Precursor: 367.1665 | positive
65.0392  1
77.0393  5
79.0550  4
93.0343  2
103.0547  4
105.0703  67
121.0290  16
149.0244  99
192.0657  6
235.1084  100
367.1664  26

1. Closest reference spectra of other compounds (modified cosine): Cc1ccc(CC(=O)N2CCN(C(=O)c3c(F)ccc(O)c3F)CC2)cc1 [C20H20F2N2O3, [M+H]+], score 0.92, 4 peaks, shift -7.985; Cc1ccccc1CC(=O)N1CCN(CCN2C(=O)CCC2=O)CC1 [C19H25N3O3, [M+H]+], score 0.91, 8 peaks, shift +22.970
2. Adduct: [M+H]+
3. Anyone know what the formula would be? C21H22N2O4
4. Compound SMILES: Cc1ccccc1CC(=O)N1CCN(C(=O)c2ccc(C(=O)O)cc2)CC1
5. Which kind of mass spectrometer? Bruker timsTOF Pro 2
6. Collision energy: stepped 20/40/60 eV
